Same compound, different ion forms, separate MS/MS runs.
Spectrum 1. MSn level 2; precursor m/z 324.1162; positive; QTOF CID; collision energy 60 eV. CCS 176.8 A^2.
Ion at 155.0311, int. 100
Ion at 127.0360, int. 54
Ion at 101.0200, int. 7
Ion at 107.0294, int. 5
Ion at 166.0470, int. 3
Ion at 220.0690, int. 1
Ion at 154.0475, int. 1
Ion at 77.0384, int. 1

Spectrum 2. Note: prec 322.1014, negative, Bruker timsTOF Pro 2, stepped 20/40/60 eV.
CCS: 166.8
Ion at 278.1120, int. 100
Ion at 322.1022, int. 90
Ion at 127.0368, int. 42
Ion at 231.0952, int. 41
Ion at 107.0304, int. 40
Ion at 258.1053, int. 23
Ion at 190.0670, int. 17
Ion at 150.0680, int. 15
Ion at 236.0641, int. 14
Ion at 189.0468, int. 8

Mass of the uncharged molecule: 323.1089 from 324.1162 as [M+H]+; 323.1087 from 322.1014 as [M-H]-.
1. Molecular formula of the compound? C15H15F2N3O3
2. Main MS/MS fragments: from the [M-H]- precursor, 278.1120 C14H14F2N3O-; 258.1053 C14H13FN3O-; 236.0641 C11H8F2N3O-; 127.0368 C7H5F2-; 107.0304 C7H4F-
3. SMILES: Cc1cc(F)c(C(=O)Nc2cnn(C(C)(C)C(=O)O)c2)cc1F
